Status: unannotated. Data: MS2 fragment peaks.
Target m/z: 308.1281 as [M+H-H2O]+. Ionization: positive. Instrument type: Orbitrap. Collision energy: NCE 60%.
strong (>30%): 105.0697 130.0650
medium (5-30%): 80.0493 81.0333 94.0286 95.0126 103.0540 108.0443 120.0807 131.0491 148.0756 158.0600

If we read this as [M+H-H2O]+, the neutral should be 308.1281 + 17.0033 = 325.1314 Da.
23 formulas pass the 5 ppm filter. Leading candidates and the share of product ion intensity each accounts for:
C19H19NO4 -0.1 ppm, 100%
C13H20N5O3P +3.1 ppm, 100%
C16H20FNO5 -3.6 ppm, 100%
Candidate C19H19NO4 preferred (-0.1 ppm, RDBE 11); candidates such as C13H20N5O3P achieve the same coverage only with more heteroatom kinds.
Main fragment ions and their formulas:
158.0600 C10H8NO+, loss of C9H10O2
148.0756 C9H10NO+, loss of C10H8O2
131.0491 C9H7O+, loss of C10H11NO2
130.0650 C9H8N+, loss of C10H10O3
105.0697 C8H9+, loss of C11H9NO3
103.0540 C8H7+, loss of C11H11NO3
95.0126 C5H3O2+, loss of C14H15NO
94.0286 C5H4NO+, loss of C14H14O2
80.0493 C5H6N+, loss of C14H12O3
Parts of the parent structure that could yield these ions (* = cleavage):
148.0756 *NC(=O)Cc1cccc(C)c1
131.0491 *C(=O)Cc1cccc(C)c1
105.0697 *Cc1cccc(C)c1
103.0540 *Cc1cccc(C)c1
Formula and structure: C19H19NO4; Cc1cccc(CC(=O)NCC(O)c2ccc(-c3ccco3)o2)c1
